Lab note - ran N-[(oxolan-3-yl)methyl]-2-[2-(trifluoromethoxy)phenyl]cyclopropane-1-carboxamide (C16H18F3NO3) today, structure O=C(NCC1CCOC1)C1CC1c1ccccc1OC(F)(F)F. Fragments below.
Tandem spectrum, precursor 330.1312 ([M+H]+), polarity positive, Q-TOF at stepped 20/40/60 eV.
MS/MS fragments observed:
intense [30-100%]: m/z 115.0546 143.0496 229.0477 330.1320
moderate [5-30%]: m/z 102.0918 145.0461 201.0522 211.0370
